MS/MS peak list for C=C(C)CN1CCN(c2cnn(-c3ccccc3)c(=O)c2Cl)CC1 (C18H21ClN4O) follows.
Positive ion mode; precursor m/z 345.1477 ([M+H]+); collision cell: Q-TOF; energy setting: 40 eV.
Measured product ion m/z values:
255.1246 100
254.1169 22
260.0591 19
248.0594 18
289.0856 14
234.0437 11
232.0281 7
77.0390 6
253.1093 6
225.0778 6
184.0405 5
345.1479 4
227.0943 4
226.0981 3
267.1248 3
288.0778 3
105.0450 3
214.0975 3
200.0824 2
